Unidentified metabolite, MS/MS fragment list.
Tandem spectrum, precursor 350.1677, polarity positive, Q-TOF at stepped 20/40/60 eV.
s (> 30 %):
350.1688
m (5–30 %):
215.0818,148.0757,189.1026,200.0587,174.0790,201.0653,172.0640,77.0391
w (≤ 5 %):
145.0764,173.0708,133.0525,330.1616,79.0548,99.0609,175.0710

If [M+H]+ is correct, the neutral compound is 350.1677 - 1.0073 = 349.1604 Da.
Candidates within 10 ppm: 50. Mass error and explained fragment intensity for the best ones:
C18H21F2N3O2 +0.7 ppm, 98%
C13H19N9O3 -1.9 ppm, 95%
C16H26F2NO3P -4.0 ppm, 100%
Result: C18H21F2N3O2 (+0.7 ppm, RDBE 9). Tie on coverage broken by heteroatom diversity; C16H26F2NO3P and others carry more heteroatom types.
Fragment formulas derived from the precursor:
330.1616 C18H21FN3O2+, loss of hydrogen fluoride (FH)
215.0818 C12H11N2O2+, loss of C6H11F2N
201.0653 C11H9N2O2+, loss of C7H13F2N
200.0587 C11H8N2O2+, loss of C7H14F2N
189.1026 C11H13N2O+, loss of C7H9F2NO
174.0790 C10H10N2O+, loss of C8H12F2NO
173.0708 C10H9N2O+, loss of C8H13F2NO
145.0764 C9H9N2+, loss of C9H13F2NO2
77.0391 C6H5+, loss of C12H17F2N3O2; phenyl
Fragment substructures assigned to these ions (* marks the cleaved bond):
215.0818 *C(=O)c1cnn(-c2ccccc2OC)c1C
189.1026 *c1cnn(-c2ccccc2OC)c1C
77.0391 *c1ccccc1*
So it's c1ccc(OC)c(-n2ncc(C(=O)NCC3CCCC3(F)F)c2C)c1, which fits C18H21F2N3O2.
